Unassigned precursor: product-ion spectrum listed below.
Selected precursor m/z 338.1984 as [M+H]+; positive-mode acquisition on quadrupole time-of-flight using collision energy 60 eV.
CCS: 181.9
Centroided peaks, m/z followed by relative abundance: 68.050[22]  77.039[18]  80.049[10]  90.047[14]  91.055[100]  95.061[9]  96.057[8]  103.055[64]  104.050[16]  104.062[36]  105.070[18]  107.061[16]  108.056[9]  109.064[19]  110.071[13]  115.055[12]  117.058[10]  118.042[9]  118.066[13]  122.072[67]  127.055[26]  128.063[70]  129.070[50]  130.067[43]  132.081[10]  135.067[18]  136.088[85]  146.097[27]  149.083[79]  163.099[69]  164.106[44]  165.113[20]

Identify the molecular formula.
C19H23N5O
Structure, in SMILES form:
O=C(NC1CC1)C(c1ccccc1)N1CCn2c(nnc2C2CC2)C1
